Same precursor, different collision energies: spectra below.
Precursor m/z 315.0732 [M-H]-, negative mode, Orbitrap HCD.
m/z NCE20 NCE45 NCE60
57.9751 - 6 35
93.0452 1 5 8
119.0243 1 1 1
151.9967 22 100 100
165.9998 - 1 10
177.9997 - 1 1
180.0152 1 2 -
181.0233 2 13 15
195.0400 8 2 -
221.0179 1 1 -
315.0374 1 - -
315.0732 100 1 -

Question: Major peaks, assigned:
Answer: 181.0233 C8H6FN2S-; 165.9998 C7H3FN2S-
Question: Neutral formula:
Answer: C15H13FN4OS
Question: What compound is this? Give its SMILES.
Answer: CN(CC(=O)Nc1cccnc1)c1nc2c(F)cccc2s1
